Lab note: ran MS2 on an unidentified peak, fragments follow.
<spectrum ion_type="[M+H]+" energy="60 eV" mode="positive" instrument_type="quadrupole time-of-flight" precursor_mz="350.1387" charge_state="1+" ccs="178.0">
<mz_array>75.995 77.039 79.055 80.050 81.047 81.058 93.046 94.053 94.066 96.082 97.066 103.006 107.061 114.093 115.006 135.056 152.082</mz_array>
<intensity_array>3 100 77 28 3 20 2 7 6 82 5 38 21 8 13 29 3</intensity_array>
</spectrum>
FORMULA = C16H20ClN5O2
NAME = rac-N-[(1R,2R)-4-[(4-chloro-1H-pyrazol-1-yl)methyl]-2-hydroxycyclopentyl]-3-(pyrimidin-5-yl)propanamide
SMILES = C(Cc1cncnc1)C(=O)NC1CC(Cn2cc(Cl)cn2)CC1O
